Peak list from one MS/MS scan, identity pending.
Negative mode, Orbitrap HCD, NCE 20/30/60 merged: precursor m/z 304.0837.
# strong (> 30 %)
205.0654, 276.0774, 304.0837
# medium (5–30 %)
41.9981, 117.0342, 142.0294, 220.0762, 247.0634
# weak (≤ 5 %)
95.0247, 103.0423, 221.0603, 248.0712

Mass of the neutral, [M-H]- basis: 304.0837 + 1.0073 = 305.0910 Da
Even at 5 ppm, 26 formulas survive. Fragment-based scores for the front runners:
C16H11N5O2 -1.0 ppm, 100%
C8H13ClFN9O -1.9 ppm, 100%
C13H12FN5O3 -4.7 ppm, 100%
Result: C16H11N5O2 (-1.0 ppm, RDBE 14). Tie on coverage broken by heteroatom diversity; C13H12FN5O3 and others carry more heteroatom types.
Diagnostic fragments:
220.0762 C15H10NO-, loss of CN4O
142.0294 C9H4NO-, loss of C7H6N4O
117.0342 C8H5O-, loss of C8H5N5O
41.9981 CNO-, loss of C15H10N4O; cyanate
For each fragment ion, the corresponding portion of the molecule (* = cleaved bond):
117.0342 *c1cc2ccccc2o1
Solution: N-[3-(1H-1,2,3,4-tetrazol-5-yl)phenyl]-1-benzofuran-2-carboxamide (C16H11N5O2), SMILES O=C(Nc1cccc(-c2nn[nH]n2)c1)c1cc2ccccc2o1.
